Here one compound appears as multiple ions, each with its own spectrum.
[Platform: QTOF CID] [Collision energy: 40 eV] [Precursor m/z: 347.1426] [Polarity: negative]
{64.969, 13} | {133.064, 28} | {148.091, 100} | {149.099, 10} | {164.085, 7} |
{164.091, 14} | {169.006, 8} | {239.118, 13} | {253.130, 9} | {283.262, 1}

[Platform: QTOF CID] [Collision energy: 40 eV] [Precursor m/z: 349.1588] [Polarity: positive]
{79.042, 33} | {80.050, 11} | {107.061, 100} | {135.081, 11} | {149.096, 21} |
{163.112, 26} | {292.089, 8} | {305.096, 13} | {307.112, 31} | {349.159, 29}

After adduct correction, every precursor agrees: 348.1499 from 347.1426 as [M-H]-, 348.1515 from 349.1588 as [M+H]+.
{"formula": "C18H24N2O3S", "fragments": "from the [M+H]+ precursor, 307.112 C15H19N2O3S+; 163.112 C11H15O+; 149.096 C10H13O+; 107.061 C6H7N2+; 79.042 C5H5N+", "smiles": "CCOc1cc(C)c(S(=O)(=O)NCc2cccnc2)cc1C(C)C"}
